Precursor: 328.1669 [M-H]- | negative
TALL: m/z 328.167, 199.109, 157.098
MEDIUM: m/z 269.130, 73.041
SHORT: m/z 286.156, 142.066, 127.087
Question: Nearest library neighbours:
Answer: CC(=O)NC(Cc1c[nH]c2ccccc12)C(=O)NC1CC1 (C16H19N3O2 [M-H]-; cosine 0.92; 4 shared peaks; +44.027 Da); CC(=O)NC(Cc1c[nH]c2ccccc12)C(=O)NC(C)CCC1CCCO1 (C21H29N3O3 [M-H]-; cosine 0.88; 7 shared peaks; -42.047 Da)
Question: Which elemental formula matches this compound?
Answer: C18H23N3O3
Question: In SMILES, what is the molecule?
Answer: CC(=O)NC(Cc1c[nH]c2ccccc12)C(=O)NCC1CCOC1
Question: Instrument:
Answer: Bruker timsTOF Pro 2
Question: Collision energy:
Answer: 20/40/60 eV combined
Question: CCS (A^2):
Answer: 177.8
